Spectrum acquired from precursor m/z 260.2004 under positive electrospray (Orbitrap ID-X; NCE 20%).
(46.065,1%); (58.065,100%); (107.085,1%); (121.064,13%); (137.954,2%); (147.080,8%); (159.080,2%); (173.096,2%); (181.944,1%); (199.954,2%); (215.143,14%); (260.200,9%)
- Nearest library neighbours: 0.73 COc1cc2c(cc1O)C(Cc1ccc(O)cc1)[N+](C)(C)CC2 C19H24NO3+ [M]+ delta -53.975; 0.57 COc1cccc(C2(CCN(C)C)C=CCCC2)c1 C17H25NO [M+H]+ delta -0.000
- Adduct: [M+H-H2O]+
- Elemental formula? C17H27NO2
- For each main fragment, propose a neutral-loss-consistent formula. 215.143 C15H19O+; 121.064 C8H9O+; 58.065 C3H8N+
- Which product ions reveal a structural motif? 58.065 = dimethyliminium
- Compound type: Benzenoids > Phenol ethers > Anisoles
- Substructures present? alcohol, methoxy, tertiary amine, benzene ring
- Inferred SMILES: COc1ccc(C(CN(C)C)C2(O)CCCCC2)cc1
- So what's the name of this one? venlafaxine
